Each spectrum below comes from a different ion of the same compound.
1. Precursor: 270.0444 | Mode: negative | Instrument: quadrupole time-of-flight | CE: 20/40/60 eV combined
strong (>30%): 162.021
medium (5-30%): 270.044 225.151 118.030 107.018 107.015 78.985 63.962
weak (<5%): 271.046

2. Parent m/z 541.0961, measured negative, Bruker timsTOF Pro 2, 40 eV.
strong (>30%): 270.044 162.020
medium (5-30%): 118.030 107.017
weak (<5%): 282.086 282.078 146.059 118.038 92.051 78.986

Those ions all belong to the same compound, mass 271.0517 from 270.0444 as [M-H]-, 271.0517 from 541.0961 as [2M-H]-.
formula	C11H13NO5S
fragments	from the [M-H]- precursor, 162.021 C8H4NO3-; 118.030 C7H4NO-; 107.018 C3H7O2S-; 78.985 CH3O2S-; 63.962 O2S-
smiles	CC(C(=O)Nc1cccc(C(=O)O)c1)S(C)(=O)=O
name	3-(2-methanesulfonylpropanamido)benzoic acid
